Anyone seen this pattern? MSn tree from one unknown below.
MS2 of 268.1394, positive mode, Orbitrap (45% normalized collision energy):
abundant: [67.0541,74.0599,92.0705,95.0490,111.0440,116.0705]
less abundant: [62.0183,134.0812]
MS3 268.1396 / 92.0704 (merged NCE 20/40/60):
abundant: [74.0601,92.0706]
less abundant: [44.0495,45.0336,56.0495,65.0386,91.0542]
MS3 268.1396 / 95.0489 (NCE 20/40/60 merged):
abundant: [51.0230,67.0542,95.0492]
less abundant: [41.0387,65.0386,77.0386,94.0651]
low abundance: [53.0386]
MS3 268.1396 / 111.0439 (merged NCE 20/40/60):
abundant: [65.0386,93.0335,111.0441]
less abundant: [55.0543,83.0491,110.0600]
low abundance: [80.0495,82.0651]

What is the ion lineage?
C10H22NO7+, minus C7H12O5 gives C3H10NO2+
C10H22NO7+, minus C4H15NO5 gives C6H7O2+
Give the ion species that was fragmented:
[M+H]+
Formula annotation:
C10H21NO7
So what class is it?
Organooxygen compounds / Alcohols and polyols
Annotation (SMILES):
OCC(CO)NC1CC(O)(CO)C(O)C(O)C1O
What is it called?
voglibose
